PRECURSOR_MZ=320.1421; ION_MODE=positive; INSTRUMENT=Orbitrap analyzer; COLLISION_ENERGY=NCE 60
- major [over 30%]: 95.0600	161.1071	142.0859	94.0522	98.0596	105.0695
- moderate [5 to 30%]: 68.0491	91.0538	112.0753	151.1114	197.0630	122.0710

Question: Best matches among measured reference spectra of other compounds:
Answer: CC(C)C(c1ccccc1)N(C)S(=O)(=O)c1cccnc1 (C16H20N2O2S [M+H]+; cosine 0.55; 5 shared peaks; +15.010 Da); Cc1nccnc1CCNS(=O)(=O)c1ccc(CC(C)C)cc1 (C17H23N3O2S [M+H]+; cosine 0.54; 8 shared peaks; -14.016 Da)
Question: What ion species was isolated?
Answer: [M+H]+
Question: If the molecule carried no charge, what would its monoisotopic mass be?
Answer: 319.1354
Question: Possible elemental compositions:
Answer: C16H21N3O2S (-2.0 ppm), C18H22ClNO2 (+2.9 ppm), C9H18FN9OS (+2.9 ppm), C24H17N (-4.0 ppm); 22 CHNOPSFCl formulas within 5 ppm
Question: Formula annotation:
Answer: C16H21N3O2S
Question: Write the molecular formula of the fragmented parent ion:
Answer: C16H22N3O2S+
Question: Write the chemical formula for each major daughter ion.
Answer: 197.0630 C10H13O2S+; 122.0710 C6H8N3+; 95.0600 C5H7N2+; 94.0522 C5H6N2+
Question: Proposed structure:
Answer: CC(C)(C)c1ccc(S(=O)(=O)N2CCc3nc[nH]c3C2)cc1
